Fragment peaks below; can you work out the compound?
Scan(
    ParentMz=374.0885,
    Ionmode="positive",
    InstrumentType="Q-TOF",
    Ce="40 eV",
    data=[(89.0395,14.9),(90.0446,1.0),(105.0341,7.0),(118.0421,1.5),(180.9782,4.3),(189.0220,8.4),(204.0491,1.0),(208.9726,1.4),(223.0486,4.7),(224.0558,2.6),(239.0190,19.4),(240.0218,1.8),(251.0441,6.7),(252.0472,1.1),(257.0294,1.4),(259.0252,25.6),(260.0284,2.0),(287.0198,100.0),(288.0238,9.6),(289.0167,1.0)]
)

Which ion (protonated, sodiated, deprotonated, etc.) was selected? [M+H]+. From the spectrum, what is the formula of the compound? C16H15ClF3N3O2. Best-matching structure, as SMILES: O=C(NC1(CO)CC1)c1ccc(Cn2cc(Cl)c(C(F)(F)F)n2)cc1.
